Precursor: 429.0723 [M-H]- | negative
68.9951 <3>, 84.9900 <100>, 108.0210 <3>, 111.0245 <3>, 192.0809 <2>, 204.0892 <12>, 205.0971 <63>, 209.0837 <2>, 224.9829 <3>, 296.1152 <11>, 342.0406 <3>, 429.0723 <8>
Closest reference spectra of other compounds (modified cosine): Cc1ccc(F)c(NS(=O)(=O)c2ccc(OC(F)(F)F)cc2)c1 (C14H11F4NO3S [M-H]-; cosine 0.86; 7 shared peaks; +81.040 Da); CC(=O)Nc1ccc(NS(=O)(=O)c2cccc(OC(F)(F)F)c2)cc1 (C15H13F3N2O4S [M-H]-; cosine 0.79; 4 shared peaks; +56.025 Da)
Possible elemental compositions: C9H16F6N8OS2 (+0.7 ppm), C15H15F5N2O7 (-0.8 ppm), C11H12ClF5N10O (-2.0 ppm), C14H22ClF2N4O3PS (-2.6 ppm), C18H17F3N2O5S (-3.4 ppm); 163 CHNOPSFCl formulas within 5 ppm
What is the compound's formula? C18H17F3N2O5S
The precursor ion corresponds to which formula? C18H16F3N2O5S-
Give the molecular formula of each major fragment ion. 68.9951 CF3-
Output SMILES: COC(=O)N1CCc2ccc(NS(=O)(=O)c3ccc(OC(F)(F)F)cc3)cc2C1
Which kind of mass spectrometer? Orbitrap ID-X
Which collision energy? NCE 60%
